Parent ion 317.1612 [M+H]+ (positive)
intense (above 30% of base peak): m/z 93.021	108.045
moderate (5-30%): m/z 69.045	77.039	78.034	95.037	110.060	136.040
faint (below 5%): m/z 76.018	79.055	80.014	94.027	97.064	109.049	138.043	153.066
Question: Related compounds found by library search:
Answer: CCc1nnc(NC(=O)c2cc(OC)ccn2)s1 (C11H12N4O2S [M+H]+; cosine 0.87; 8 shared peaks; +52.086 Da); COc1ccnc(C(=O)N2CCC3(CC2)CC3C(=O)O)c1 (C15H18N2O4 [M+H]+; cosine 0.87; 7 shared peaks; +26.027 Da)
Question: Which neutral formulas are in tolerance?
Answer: C9H20N10OS (-1.0 ppm), C16H20N4O3 (+1.2 ppm), C9H26ClN6O2P (-1.3 ppm), C10H22F2N4O5 (-6.0 ppm); 37 CHNOPSFCl formulas within 10 ppm
Question: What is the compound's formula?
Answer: C16H20N4O3
Question: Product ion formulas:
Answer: 110.060 C6H8NO+, 108.045 C6H6NO+, 78.034 C5H4N+
Question: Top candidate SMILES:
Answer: O=C(NC1CC(Cn2ccnc2)CC1O)c1cncc(OC)c1
Question: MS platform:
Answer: Bruker timsTOF Pro 2
Question: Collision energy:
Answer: 60 eV
Question: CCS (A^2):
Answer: 182.8
